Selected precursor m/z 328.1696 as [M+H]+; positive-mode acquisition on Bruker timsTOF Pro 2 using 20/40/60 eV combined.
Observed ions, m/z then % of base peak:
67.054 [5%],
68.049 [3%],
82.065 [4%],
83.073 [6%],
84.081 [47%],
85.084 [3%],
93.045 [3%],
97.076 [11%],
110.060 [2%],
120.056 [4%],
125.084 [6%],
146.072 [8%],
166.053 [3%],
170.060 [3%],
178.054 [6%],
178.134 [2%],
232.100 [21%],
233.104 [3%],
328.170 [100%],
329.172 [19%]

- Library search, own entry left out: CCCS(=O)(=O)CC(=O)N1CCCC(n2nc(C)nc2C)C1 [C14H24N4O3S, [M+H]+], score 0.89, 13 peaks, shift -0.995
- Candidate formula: C15H25N3O3S
- Fragment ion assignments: 232.100 C10H18NO3S+, 178.054 C6H12NO3S+, 146.072 C8H8N3+, 125.084 C7H11NO+, 97.076 C5H9N2+, 84.081 C5H10N+, 83.073 C5H9N+, 67.054 C5H7+
- Which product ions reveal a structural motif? 84.081 = tetrahydropyridinium (piperidine type)
- Assigned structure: CCCS(=O)(=O)CC(=O)N1CCCC(n2ccnc2CC)C1
